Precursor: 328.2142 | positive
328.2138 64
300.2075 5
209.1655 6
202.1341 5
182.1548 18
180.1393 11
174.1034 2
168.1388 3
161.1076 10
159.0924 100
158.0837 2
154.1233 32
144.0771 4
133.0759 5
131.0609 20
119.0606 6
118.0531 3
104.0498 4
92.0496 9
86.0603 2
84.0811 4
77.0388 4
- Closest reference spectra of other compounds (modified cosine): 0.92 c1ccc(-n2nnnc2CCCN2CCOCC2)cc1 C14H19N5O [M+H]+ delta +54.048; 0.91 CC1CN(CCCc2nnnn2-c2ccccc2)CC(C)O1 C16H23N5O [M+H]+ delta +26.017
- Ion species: [M+H]+
- Calculate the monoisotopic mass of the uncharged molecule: 327.2059
- what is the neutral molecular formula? C18H25N5O
- Major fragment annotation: 182.1548 C11H20NO+; 180.1393 C11H18NO+; 154.1233 C9H16NO+; 92.0496 C6H6N+; 84.0811 C5H10N+; 77.0388 C6H5+
- Diagnostic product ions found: 77.0388 = phenyl
- Equivalents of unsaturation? 9
- Identify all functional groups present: tertiary amine; benzene ring; morpholine
- Structural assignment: c1ccc(-n2nnnc2CCCN2CCOC3CCCCC32)cc1
- Instrument: Bruker timsTOF Pro 2
- CE: stepped 20/40/60 eV
- Collision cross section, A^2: 179.2
